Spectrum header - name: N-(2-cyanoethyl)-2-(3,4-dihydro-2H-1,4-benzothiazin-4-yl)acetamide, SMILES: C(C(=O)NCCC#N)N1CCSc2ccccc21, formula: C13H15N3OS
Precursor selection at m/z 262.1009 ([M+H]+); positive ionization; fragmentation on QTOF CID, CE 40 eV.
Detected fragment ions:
109.0113:49[C6H5S+] 130.0663:48[C9H8N+] 136.0225:999[C7H6NS+] 138.0187:53 149.0300:42[C8H7NS+] 150.0366:22[C8H8NS+] 151.0460:158[C8H9NS+] 164.0536:363[C9H10NS+]
CCS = 157.1
